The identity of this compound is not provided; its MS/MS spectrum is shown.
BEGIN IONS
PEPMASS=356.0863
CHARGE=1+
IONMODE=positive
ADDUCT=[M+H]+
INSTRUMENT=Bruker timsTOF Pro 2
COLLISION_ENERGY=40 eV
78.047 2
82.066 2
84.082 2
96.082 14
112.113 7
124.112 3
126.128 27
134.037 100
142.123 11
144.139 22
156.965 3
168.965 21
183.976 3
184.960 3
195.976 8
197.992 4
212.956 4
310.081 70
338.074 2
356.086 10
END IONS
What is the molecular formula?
C16H22BrNO3
Inferred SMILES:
CCCC1(CO)CCN(C(C(=O)O)c2cccc(Br)c2)C1
What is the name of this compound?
2-(3-bromophenyl)-2-[3-(hydroxymethyl)-3-propylpyrrolidin-1-yl]acetic acid
